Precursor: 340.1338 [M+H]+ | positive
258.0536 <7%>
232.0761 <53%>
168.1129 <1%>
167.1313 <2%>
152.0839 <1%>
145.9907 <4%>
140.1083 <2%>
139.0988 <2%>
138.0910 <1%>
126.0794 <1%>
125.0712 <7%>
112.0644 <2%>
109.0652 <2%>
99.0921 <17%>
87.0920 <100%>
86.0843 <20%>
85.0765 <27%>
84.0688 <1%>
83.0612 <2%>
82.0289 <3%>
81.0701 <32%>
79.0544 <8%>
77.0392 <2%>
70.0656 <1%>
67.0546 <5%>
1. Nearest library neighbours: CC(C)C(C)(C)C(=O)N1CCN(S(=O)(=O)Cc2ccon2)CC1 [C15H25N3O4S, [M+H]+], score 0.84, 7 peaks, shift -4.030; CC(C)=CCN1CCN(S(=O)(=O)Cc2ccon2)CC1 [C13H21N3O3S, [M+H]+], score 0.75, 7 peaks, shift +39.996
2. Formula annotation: C15H21N3O4S
3. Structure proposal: O=C(CC1C=CCC1)N1CCN(S(=O)(=O)Cc2ccon2)CC1
4. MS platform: Bruker timsTOF Pro 2
5. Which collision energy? 40 eV
